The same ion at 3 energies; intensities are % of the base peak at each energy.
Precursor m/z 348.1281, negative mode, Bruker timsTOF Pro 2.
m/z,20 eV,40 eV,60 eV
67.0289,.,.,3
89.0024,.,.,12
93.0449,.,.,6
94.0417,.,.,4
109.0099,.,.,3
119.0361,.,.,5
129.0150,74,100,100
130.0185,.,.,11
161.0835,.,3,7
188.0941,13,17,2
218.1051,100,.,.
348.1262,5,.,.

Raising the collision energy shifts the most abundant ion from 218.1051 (C10H12N5O-) to 129.0150 (C9H2F-).
Q: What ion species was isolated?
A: [M-H]-
Q: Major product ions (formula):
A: 218.1051 C10H12N5O-, 188.0941 C9H10N5-, 129.0150 C9H2F-, 89.0024 C6HO-
Q: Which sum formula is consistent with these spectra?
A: C16H17F2N5O2
Q: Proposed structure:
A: CCc1cc(NCC(O)COc2ccc(F)c(F)c2)n2ncnc2n1
Q: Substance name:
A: 1-(3,4-difluorophenoxy)-3-({5-ethyl-[1,2,4]triazolo[1,5-a]pyrimidin-7-yl}amino)propan-2-ol
